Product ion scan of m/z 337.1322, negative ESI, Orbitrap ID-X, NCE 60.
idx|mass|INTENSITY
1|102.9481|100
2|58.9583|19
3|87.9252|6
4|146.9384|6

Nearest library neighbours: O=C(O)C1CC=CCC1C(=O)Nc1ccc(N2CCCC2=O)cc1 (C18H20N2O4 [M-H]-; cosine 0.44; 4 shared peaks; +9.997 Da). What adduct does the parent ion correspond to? [M+Cl]-. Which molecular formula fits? C17H22N2O3.
